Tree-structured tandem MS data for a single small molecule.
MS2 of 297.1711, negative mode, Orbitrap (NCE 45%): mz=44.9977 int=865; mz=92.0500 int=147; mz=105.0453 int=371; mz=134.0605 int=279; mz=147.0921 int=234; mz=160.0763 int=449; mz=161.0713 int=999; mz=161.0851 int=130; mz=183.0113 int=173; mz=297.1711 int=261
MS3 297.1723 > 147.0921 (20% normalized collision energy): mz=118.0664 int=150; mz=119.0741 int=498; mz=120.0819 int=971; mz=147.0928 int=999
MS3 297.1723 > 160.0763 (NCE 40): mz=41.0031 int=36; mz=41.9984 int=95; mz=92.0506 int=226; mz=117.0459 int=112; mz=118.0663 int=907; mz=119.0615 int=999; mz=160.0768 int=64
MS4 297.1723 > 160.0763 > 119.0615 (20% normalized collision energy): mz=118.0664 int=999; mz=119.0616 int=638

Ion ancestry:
C17H21N4O- -(C8H10N2O)-> C9H11N2-
C17H21N4O- -(C7H11N3)-> C10H10NO-
What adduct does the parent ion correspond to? [M-H]-. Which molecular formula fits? C17H22N4O. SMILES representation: CC(=O)Nc1cccc(C(C)NCc2cnc3n2CCC3)c1.
